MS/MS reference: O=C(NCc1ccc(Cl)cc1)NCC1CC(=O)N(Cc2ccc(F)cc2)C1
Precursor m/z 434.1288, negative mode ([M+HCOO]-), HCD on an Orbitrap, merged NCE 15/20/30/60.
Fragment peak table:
> 41.9980 8 = CNO-
> 44.9977 100
> 82.0292 6 = C4H4NO-
> 166.0056 5
> 221.1086 7
> 247.0878 3
> 388.1229 65 = C20H20ClFN3O2-
> 434.1285 5
